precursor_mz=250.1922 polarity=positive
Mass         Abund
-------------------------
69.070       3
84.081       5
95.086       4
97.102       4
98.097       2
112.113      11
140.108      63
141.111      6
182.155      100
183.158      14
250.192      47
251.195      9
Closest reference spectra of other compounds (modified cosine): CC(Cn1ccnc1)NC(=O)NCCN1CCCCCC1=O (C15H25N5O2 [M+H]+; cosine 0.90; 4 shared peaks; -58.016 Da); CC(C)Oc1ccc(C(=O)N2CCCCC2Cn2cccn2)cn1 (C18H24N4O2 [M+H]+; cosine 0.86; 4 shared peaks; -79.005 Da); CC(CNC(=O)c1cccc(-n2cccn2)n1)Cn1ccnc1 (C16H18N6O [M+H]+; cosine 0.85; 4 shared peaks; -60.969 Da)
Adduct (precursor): [M+H]+
What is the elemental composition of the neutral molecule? C14H23N3O
What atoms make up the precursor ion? C14H24N3O+
From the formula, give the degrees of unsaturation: 5
SMILES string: C(C(=O)N1CCCCCCC1)C(C)n1ccnc1
Which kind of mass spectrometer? Bruker timsTOF Pro 2
Energy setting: stepped 20/40/60 eV
Collision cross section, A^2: 161.6
